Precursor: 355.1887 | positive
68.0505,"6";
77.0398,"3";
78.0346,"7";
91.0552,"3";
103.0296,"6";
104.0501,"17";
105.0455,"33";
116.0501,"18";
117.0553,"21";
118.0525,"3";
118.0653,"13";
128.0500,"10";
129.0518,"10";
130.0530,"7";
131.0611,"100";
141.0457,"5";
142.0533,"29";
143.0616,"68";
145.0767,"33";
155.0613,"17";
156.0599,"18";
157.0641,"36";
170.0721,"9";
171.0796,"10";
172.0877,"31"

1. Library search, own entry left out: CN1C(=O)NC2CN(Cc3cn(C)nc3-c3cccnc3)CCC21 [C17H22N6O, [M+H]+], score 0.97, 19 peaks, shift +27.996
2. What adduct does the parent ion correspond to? [M+H]+
3. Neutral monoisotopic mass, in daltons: 354.1804
4. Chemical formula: C18H22N6O2
5. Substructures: tertiary amine; pyridine; morpholine; pyrazole
6. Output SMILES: Cc1noc(C2CN(Cc3cn(C)nc3-c3cccnc3)CC(C)O2)n1
7. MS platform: Bruker timsTOF Pro 2
8. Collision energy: 60 eV
9. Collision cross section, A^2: 178.8
